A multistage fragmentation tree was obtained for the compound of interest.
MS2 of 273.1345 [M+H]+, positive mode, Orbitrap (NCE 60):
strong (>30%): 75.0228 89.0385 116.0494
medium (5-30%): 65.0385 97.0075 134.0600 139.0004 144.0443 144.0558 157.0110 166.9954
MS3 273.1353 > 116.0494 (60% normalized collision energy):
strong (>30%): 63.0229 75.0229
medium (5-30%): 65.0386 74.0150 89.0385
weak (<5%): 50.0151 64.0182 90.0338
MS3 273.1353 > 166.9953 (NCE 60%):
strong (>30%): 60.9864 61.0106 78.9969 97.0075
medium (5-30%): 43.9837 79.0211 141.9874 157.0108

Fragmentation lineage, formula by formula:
C14H17N4O2+ -(C6H11N3O2)-> C8H6N+
Identify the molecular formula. C14H16N4O2
Any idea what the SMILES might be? COC1CCN(C(=O)c2cccc(-n3ccnn3)c2)C1
